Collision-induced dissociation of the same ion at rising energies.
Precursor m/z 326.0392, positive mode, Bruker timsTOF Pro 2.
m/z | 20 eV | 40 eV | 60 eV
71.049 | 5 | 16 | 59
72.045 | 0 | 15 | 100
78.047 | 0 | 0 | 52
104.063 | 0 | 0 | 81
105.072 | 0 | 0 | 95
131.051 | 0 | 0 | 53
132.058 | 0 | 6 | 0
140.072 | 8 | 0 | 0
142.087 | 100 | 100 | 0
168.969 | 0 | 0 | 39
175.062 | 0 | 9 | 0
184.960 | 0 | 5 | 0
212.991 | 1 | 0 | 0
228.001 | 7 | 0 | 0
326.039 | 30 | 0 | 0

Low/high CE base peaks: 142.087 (C7H12NO2+) / 72.045 (C3H6NO+).
PRECURSOR_TYPE:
[M+H]+
Annotated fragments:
142.087 C7H12NO2+, 131.051 C9H7O+, 105.072 C8H9+, 104.063 C8H8+, 78.047 C6H6+, 72.045 C3H6NO+, 71.049 C4H7O+
What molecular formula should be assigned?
C14H16BrNO3
Enter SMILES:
C1COc2cc(Br)ccc2CN1C(=O)C1CCCO1
Give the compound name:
8-bromo-4-(oxolane-2-carbonyl)-2,3,4,5-tetrahydro-1,4-benzoxazepine
